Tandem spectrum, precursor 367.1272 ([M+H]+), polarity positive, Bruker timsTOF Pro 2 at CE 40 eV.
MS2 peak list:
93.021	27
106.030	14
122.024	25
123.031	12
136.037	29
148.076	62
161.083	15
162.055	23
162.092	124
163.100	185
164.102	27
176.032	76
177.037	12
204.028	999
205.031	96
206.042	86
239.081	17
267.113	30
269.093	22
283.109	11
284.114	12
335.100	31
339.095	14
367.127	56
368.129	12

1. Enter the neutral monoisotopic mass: 366.1191
2. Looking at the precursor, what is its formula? C18H18F3N2O3+
3. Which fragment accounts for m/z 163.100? C10H13NO+
4. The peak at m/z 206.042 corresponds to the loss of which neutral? C10H11NO
5. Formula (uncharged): C18H17F3N2O3
6. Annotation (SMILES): COc1ccc2c(c1)CCCN2C(=O)c1ccc(OCC(F)(F)F)nc1
